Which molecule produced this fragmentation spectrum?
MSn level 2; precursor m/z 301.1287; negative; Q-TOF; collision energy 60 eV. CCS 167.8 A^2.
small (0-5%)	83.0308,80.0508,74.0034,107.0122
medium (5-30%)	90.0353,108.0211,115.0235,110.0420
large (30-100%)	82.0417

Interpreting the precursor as [M-H]- gives M = 301.1287 + 1.0073, i.e. 302.1360 Da.
How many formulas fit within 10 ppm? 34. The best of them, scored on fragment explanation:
C13H17F3N4O +1.8 ppm, 100%
C11H14N10O +2.6 ppm, 95%
C9H19N8O2P -2.9 ppm, 95%
C10H19ClN8O -3.5 ppm, 95%
C16H16F2N4 +5.5 ppm, 93%
m/z 83.0308 is explained by C13H17F3N4O as C5H4F-; no subformula of C11H14N10O matches it.
Fragments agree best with C13H17F3N4O, which has 6 rings plus double bonds and a +1.8 ppm error.
Assign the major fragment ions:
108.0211 C4H2N3O-, loss of C9H14F3N
90.0353 C6H4N-, loss of C7H12F3N3O
Result: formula C13H17F3N4O, SMILES CC(C)n1nccc1NC(=O)N1CC2CC2(C(F)(F)F)C1
